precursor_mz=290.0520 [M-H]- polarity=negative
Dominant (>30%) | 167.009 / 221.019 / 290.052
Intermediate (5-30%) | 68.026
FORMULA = C12H10FN5OS
PRECURSOR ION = C12H9FN5OS-
FRAGMENTS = 221.019 C10H6FN2OS-, 167.009 C7H4FN2S-, 68.026 C2H2N3-
GROUPS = amide, benzene ring, thiazole, aryl fluoride
SMILES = O=C(CCn1cncn1)Nc1nc2ccc(F)cc2s1
INSTRUMENT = Bruker timsTOF Pro 2
COLLISION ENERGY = 20 eV
CCS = 163.1
